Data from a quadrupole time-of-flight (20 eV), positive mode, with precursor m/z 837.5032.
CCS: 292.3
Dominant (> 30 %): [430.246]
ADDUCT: [2M+Na]+
FORMULA: C25H33N3O2
